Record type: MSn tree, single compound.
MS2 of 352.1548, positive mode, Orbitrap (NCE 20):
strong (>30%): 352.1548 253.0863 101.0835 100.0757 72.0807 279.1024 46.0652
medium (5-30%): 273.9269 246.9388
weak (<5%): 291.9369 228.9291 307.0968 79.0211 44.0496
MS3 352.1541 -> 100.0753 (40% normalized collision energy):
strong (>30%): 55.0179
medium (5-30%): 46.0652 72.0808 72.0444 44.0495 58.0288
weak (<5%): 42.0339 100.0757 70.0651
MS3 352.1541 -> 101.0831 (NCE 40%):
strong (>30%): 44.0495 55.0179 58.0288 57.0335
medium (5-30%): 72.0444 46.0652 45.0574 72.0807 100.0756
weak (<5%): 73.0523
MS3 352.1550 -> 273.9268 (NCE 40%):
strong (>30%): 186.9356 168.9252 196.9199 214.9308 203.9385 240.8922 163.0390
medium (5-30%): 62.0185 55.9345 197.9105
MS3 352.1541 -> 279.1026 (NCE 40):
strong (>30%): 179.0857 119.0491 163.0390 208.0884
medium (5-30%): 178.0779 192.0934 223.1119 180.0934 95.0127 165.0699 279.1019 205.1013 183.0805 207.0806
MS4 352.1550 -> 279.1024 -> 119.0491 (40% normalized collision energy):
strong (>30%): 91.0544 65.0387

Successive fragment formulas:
C21H22NO4+ -(C16H12O3)-> C5H10NO+
C21H22NO4+ -(C16H11O3)-> C5H11NO+
C21H22NO4+ -(C3H7NO)-> C18H15O3+ -(C10H8O2)-> C8H7O+
Adduct: [M+H]+
Formula: C21H21NO4
Smiles: Cc1ccccc1-c1cc(=O)oc2cc(OC(C)C(=O)N(C)C)ccc12
Name: IMT1
